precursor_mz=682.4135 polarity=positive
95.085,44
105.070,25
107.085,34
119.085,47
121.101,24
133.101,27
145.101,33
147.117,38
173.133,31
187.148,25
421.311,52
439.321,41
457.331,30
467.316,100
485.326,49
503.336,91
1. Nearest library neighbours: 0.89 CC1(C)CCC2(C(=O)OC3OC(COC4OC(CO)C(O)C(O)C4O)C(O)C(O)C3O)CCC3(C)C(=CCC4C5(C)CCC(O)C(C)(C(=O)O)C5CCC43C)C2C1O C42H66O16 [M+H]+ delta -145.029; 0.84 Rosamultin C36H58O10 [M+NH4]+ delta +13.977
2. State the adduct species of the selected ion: [M+NH4]+
3. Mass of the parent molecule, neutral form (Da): 664.3823
4. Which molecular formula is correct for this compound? C36H56O11
5. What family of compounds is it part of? Terpene glycosides
6. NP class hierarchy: Terpenoids > Triterpenoids > Ursane and Taraxastane triterpenoids
7. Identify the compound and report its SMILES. CC1CCC2(C(=O)OC3OC(CO)C(O)C(O)C3O)CCC3(C)C(=CCC4C5(C)CCC(O)C(C)(C(=O)O)C5CCC43C)C2C1(C)O
8. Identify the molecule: Ilexsaponin A1
9. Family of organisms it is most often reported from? Aquifoliaceae
10. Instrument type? Orbitrap ID-X, MSn scans merged into one pseudo-MS2
11. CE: stepped or merged NCE 15/20/40/60
